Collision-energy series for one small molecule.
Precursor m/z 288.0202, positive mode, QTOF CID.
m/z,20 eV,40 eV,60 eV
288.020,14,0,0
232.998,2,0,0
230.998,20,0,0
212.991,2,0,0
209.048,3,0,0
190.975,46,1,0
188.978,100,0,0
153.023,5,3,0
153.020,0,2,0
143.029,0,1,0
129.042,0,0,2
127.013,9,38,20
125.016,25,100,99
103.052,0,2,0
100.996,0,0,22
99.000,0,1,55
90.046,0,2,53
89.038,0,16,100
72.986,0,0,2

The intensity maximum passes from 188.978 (C7H6ClO2S+) at low energy to 89.038 (C7H5+) at high energy.
- State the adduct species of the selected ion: [M+H]+
- Fragment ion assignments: 188.978 C7H6ClO2S+, 125.016 C7H6Cl+, 90.046 C7H6+, 89.038 C7H5+
- Candidate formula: C10H10ClN3O3S
- Structure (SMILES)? Cc1ccc(S(=O)(=O)Nc2nonc2C)cc1Cl
